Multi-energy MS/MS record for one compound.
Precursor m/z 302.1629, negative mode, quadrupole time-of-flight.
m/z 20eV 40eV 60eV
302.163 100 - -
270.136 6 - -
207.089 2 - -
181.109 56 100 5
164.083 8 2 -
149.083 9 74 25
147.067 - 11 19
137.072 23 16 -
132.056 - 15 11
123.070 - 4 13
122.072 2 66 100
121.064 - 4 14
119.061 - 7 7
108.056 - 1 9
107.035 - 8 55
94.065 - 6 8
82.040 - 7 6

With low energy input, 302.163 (C15H20N5O2-) is the prominent product ion; with high energy input, 122.072 (C6H8N3-) is.
{"adduct": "[M-H]-", "formula": "C15H21N5O2", "smiles": "Cc1cc(C)[nH]c1C(=O)N1CC(OC)CC1c1nc(C)n[nH]1", "name": "5-[(2S,4R)-1-(3,5-dimethyl-1H-pyrrole-2-carbonyl)-4-methoxypyrrolidin-2-yl]-3-methyl-1H-1,2,4-triazole"}
